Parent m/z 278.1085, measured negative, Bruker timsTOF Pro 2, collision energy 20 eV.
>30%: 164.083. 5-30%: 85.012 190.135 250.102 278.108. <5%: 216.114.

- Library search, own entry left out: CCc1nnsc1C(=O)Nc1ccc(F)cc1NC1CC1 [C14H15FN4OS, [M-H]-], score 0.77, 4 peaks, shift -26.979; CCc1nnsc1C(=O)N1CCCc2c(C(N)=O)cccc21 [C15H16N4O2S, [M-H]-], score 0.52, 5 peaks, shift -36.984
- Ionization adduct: [M-H]-
- So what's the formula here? C12H17N5OS
- Which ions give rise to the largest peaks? 164.083 C8H10N3O-
- Canonical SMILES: CCc1nnsc1C(=O)Nc1cc(C(C)(C)C)n[nH]1
